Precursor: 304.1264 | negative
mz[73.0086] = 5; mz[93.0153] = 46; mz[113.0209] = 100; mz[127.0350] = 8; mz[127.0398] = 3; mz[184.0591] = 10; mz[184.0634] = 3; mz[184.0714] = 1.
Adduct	[M-H]-
Formula	C16H17F2N3O
Smiles	c1c(F)cc(F)cc1CNC(=O)CNC(C)c1ccncc1
Instrument	Bruker timsTOF Pro 2
Collision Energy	40 eV
Ccs	173.8
